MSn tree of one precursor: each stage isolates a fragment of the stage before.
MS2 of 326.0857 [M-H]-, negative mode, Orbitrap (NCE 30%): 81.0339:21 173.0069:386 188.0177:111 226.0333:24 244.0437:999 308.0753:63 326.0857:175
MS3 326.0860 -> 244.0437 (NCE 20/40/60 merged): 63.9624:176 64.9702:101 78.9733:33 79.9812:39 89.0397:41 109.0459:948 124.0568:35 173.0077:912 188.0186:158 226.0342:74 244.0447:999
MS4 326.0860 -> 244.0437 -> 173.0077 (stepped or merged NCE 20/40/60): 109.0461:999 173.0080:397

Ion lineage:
C15H17FNO4S- -(C2H7FO2)-> C13H10NO2S-
Question: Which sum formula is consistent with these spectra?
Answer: C15H18FNO4S
Question: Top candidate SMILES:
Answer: Cc1cc(F)ccc1S(=O)(=O)NCC(C)(O)Cc1ccco1
